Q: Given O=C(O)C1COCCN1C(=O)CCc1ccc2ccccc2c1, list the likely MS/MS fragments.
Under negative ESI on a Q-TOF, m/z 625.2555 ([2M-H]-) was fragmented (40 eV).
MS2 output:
DOMINANT (over 30%): 312.1239	199.0763
INTERMEDIATE (5 to 30%): 268.1337	155.0868	130.0507
